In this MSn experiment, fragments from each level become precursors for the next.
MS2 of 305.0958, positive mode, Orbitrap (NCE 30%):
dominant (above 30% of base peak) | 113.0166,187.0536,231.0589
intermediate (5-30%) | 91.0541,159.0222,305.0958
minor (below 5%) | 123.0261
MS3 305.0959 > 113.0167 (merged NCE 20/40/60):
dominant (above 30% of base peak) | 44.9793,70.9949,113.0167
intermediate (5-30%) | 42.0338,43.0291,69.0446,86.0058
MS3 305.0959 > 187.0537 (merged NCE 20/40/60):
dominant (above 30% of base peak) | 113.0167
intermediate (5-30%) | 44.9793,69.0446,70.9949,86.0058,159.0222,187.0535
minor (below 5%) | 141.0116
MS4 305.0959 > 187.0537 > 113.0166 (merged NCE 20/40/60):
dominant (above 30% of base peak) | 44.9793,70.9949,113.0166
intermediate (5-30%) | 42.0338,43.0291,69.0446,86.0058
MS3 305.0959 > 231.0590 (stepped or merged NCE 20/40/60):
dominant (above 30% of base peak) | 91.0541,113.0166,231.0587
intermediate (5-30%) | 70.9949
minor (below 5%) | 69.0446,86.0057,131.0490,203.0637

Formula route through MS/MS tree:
C15H17N2O3S+ -(C11H12O3)-> C4H5N2S+
C15H17N2O3S+ -(C8H6O)-> C7H11N2O2S+ -(C3H6O2)-> C4H5N2S+
C15H17N2O3S+ -(C3H6O2)-> C12H11N2OS+
Selected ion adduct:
[M+H]+
Proposed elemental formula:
C15H16N2O3S
Suggested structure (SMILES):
CCOC(=O)Cc1csc(NC(=O)Cc2ccccc2)n1
